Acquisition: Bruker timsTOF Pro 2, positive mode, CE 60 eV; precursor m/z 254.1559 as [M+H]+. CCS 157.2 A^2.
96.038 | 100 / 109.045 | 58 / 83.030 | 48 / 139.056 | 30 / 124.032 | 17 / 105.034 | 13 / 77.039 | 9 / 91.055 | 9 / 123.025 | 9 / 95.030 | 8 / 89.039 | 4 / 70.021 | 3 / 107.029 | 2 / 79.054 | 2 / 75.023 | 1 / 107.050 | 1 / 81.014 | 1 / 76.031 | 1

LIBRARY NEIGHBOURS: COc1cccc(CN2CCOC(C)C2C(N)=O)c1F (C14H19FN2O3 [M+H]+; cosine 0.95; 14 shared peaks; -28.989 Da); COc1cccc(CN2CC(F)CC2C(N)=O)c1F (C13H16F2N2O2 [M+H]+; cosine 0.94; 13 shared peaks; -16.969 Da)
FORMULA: C14H20FNO2
FRAGMENTS: 109.045 C7H6F+; 96.038 C6H5F+; 83.030 C5H4F+
DIAGNOSTIC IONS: 109.045 = fluorobenzyl; 91.055 = benzyl/tropylium
GROUPS: alcohol, methoxy, secondary amine, benzene ring, aryl fluoride
SMILES: COc1cccc(CNC2CCCCC2O)c1F
